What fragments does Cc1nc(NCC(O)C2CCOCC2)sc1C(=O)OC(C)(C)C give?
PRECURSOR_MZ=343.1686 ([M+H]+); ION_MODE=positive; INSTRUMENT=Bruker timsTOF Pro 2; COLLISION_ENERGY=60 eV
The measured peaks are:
BEGIN PEAKS
m=171.0227 h=100.0
m=159.0227 h=23.3
m=127.0331 h=21.6 C5H7N2S+
m=100.0216 h=20.8 C4H6NS+
m=144.0118 h=16.9 C5H6NO2S+
m=223.0542 h=15.3 C10H11N2O2S+
m=83.0488 h=13.8 C5H7O+
m=169.0075 h=12.8 C6H5N2O2S+
END PEAKS
CCS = 189.7
